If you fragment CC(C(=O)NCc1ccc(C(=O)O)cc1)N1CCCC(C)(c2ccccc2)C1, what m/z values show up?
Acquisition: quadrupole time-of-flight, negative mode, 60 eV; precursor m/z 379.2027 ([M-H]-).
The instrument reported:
245.1663 = 100 "C15H21N2O-", 160.0763 = 40 "C10H10NO-", 104.0505 = 29 "C7H6N-", 132.0446 = 23 "C8H6NO-", 70.0293 = 14 "C3H4NO-", 102.0352 = 13 "C7H4N-", 158.0611 = 8 "C10H8NO-", 162.0910 = 5 "C10H12NO-", 191.1188 = 3 "C11H15N2O-", 77.0405 = 2 "C6H5-", 82.0301 = 2 "C4H4NO-", 146.0605 = 2 "C9H8NO-", 133.0677 = 2, 105.0333 = 2 "C7H5O-", 116.0502 = 2 "C8H6N-", 109.0673 = 2 "C7H9O-"
